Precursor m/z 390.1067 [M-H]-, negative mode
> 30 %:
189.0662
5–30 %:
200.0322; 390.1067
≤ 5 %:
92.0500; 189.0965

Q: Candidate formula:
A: C19H16F3N3O3
Q: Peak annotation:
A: 189.0662 C10H9N2O2-
Q: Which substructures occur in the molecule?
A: amide, benzene ring, pyridine, furan, trifluoromethyl
Q: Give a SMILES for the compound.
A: CCNC(=O)c1ccc(NC(=O)c2cc3c(C(F)(F)F)cc(C)nc3o2)cc1
Q: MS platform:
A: Orbitrap ID-X
Q: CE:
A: 20% (normalized)
